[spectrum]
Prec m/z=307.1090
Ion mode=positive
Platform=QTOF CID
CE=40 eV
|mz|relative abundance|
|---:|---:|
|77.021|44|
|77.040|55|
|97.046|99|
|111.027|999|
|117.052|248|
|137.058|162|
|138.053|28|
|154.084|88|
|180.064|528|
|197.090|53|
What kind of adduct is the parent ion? [M+H]+. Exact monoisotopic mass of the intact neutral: 306.1014. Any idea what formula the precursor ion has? C13H18F3N2OS+. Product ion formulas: 180.064 C7H9F3NO+, 137.058 C6H8F3+, 117.052 C6H7F2+. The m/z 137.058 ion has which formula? C6H8F3+. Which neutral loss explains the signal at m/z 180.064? C6H9NS. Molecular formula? C13H17F3N2OS. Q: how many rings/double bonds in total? 5. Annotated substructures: urea, piperidine, thiophene, trifluoromethyl. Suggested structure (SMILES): CC(NC(=O)N1CCCC(C(F)(F)F)C1)c1cccs1.
